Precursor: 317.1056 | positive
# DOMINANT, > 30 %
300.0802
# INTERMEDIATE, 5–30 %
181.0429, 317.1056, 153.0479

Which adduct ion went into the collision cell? [M+H]+. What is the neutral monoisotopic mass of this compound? 316.0994. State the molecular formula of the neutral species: C15H16N4O2S. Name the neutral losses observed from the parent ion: H3N (ammonia) to 300.0802. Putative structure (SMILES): Cc1cc(C)nc(SCC(=O)Nc2oc(C)c(C)c2C#N)n1. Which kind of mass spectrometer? Orbitrap ID-X. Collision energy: NCE 15.
